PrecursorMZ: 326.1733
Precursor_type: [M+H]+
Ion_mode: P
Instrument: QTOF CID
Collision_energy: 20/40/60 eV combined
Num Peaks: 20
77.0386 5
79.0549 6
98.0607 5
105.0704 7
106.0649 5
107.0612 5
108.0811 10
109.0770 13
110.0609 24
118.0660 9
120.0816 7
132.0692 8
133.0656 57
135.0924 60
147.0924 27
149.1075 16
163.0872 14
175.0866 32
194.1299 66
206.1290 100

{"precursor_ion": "C16H20N7O+", "fragments": "206.1290 C11H16N3O+, 194.1299 C10H16N3O+, 175.0866 C10H11N2O+, 163.0872 C9H11N2O+, 149.1075 C9H13N2+, 147.0924 C9H11N2+, 135.0924 C8H11N2+, 110.0609 C6H8NO+", "formula": "C16H19N7O", "rdbe": "11", "smiles": "Cc1c(C2C(CNc3nccnc3C#N)CC(=O)N2C)cnn1C"}
